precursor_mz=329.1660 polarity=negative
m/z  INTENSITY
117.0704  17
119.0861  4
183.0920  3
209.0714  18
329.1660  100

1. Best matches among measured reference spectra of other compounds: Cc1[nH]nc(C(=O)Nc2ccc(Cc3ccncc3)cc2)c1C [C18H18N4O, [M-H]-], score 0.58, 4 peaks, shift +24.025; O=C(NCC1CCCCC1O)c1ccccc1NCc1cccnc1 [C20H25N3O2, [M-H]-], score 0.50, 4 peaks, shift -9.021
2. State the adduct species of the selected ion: [M-H]-
3. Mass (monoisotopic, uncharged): 330.1732
4. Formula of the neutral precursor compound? C22H22N2O
5. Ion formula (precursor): C22H21N2O-
6. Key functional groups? amide, benzene ring, pyridine
7. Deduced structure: CCC(C(=O)Nc1ccc(Cc2ccncc2)cc1)c1ccccc1
8. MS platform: Orbitrap ID-X
9. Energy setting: merged NCE 20/30/60
